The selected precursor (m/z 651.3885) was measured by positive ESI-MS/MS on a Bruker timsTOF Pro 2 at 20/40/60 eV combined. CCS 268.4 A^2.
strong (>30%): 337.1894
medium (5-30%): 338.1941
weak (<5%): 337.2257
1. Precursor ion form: [2M+Na]+
2. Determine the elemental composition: C19H26N2O2
